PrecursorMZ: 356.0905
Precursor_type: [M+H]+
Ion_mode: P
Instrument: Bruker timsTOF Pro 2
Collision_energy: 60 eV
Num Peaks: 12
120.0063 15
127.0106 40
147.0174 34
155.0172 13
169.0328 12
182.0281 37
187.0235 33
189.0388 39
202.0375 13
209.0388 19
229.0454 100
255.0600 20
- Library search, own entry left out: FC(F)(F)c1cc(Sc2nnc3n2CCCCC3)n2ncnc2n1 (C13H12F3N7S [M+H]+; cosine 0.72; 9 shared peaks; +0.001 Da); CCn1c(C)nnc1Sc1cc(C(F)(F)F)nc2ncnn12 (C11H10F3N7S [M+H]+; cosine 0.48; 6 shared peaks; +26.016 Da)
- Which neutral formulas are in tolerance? C11H15F2N3O8 (+1.4 ppm), C13H12F3N7S (+1.5 ppm), C12H22ClF4NS2 (+3.9 ppm), C15H15F2N3O3S (+8.5 ppm); 108 CHNOPSFCl formulas within 10 ppm
- Suggest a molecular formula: C13H12F3N7S
- Elucidated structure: Cn1c(Sc2cc(C(F)(F)F)nc3ncnn23)nnc1C1CCC1
